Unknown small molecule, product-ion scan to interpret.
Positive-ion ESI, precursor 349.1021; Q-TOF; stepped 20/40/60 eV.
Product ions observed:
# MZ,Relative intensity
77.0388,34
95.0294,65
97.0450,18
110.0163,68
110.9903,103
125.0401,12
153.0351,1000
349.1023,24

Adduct [M+H]+ -> M = 349.1021 - 1.0073 = 348.0948 Da
Of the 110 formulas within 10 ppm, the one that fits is C17H17FN2O3S (+1.2 ppm, RDBE 10).
Breaking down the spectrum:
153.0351 C8H6FO2+, loss of C9H12N2OS
110.9903 C5H3OS+, loss of C12H15FN2O2
110.0163 C6H3FO+, loss of C11H15N2O2S
95.0294 C6H4F+, loss of C11H14N2O3S
77.0388 C6H5+, loss of C11H13FN2O3S; phenyl
Substructures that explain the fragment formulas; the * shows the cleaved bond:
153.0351 *C(=O)c1ccc(OC)cc1F
110.9903 *C(=O)c1cccs1
110.0163 *Oc1ccc(*)c(F)c1
95.0294 *c1ccc(*)c(F)c1
Formula C17H17FN2O3S - structure COc1ccc(C(=O)N2CCN(C(=O)c3cccs3)CC2)c(F)c1.
